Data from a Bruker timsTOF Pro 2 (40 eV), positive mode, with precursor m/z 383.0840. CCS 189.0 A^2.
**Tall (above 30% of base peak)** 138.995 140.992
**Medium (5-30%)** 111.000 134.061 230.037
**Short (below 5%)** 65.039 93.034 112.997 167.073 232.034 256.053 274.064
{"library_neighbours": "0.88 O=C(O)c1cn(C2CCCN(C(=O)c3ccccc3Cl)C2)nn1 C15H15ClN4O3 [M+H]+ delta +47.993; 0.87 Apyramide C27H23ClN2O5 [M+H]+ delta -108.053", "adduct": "[M+H]+", "formula": "C17H19ClN2O4S", "smiles": "CCOc1ccc(NC(=O)c2ccccc2Cl)cc1S(=O)(=O)N(C)C"}
